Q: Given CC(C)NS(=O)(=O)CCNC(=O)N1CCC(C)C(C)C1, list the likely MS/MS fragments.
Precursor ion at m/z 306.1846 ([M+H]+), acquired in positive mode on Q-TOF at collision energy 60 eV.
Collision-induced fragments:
- +++ (30-100%): 98.097 [C6H12N+]
- ++ (5-30%): 69.070 [C5H9+] / 82.066 [C5H8N+] / 83.073 [C5H9N+] / 83.086 [C6H11+] / 84.081 [C5H10N+] / 95.086 [C7H11+] / 96.082 [C6H10N+] / 97.088 [C6H11N+] / 97.102 [C7H13+] / 99.056 [C4H7N2O+] / 111.081 [C7H11O+] / 112.113 [C7H14N+] / 114.128 [C7H16N+] / 140.107 [C8H14NO+] / 183.149 [C10H19N2O+]
